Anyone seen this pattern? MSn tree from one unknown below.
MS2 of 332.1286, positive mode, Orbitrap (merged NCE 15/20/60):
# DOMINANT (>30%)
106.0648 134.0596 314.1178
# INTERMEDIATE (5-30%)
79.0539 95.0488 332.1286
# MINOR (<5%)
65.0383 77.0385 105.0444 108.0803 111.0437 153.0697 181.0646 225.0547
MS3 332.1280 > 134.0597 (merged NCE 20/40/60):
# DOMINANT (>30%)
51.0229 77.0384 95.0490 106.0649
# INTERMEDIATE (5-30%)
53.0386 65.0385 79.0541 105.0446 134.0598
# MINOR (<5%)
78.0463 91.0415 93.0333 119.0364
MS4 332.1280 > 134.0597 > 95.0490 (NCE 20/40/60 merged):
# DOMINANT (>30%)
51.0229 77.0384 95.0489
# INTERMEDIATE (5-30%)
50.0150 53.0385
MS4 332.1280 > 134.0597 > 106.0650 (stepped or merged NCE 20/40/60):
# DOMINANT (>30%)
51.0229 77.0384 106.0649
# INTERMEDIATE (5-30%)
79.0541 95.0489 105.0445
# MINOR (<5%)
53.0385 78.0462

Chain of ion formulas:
C21H18NO3+ -(C13H10O2)-> C8H8NO+ -(C2HN)-> C6H7O+
C21H18NO3+ -(C13H10O2)-> C8H8NO+ -(CO)-> C7H8N+
1. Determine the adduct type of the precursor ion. [M+H]+
2. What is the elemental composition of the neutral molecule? C21H17NO3
3. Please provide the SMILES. CN(C(=O)c1ccccc1-c1ccccc1C(=O)O)c1ccccc1
